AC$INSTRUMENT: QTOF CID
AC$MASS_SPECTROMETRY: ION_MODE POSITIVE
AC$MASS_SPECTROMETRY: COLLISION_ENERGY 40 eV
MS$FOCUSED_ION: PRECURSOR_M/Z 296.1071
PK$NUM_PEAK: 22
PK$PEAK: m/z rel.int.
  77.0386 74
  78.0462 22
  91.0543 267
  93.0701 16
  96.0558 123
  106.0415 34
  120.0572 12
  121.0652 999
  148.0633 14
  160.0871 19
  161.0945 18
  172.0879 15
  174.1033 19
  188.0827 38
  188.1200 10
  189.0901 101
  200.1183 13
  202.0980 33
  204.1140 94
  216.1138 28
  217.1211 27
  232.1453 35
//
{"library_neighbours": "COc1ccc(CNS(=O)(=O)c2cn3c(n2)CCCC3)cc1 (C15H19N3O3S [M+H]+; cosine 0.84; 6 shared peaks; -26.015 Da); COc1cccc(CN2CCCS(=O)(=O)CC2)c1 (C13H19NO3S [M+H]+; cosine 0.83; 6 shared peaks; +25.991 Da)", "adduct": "[M+H]+", "neutral_mass": "295.0991", "candidate_formulas": "C13H17N3O3S (+2.6 ppm), C11H19F2N3S2 (+3.3 ppm), C12H22ClNO3S (-3.6 ppm), C11H19FNO5P (+4.5 ppm), C8H17F4N3O2S (+7.0 ppm); 34 CHNOPSFCl formulas within 10 ppm", "formula": "C13H17N3O3S", "smiles": "CCn1c(C)nnc1S(=O)(=O)Cc1cccc(OC)c1"}
